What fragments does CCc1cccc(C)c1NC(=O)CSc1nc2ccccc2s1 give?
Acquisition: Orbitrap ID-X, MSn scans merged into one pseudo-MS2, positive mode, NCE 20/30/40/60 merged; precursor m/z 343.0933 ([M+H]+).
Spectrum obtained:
strong (>30%): 136.0215 [C7H6NS+] 179.9935 [C8H6NS2+] 207.9885 [C9H6NOS2+]
medium (5-30%): 44.9793 [CHS+] 109.0106 343.0937 [C18H19N2OS2+]
weak (<5%): 65.0385 77.0385 [C6H5+] 104.0493 [C7H6N+] 116.0494 [C8H6N+] 120.0807 [C8H10N+] 325.0830 [C18H17N2S2+]
